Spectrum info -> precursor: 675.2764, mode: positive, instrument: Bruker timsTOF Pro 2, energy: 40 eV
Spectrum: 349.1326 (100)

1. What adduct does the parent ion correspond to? [2M+Na]+
2. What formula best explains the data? C19H19FN2O2
